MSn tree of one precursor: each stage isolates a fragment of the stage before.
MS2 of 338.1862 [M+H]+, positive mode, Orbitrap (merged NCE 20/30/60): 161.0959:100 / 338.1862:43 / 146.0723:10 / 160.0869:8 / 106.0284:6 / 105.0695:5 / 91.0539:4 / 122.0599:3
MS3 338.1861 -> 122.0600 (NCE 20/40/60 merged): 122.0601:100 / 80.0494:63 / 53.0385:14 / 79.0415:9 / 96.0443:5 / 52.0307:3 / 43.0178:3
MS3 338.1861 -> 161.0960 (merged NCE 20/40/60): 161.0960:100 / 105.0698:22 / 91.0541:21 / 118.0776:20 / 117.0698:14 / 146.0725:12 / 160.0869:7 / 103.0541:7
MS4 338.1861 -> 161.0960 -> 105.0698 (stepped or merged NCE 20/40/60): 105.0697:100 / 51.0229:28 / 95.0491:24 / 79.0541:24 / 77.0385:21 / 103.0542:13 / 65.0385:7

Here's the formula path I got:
C20H24N3O2+ -(C13H16N2O)-> C7H8NO+
C20H24N3O2+ -(C9H11N3O)-> C11H13O+ -(C3H4O)-> C8H9+
Give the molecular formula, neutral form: C20H23N3O2. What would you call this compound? 1-(4-tert-butylbenzoyl)-3-methyl-5-(3-pyridinyl)-4,5-dihydro-1H-pyrazol-5-ol. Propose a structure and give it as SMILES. n1cccc(C2(O)CC(C)=NN2C(=O)c2ccc(C(C)(C)C)cc2)c1.
